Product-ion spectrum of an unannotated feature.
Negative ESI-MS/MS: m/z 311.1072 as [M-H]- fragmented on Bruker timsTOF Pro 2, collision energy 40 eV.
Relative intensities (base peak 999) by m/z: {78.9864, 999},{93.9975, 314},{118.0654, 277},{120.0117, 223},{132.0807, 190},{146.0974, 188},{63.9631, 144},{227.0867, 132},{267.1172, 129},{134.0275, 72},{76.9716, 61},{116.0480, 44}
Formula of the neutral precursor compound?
C14H20N2O4S
2D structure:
CC1CN(Cc2ccccc2C(=O)O)CCN1S(C)(=O)=O
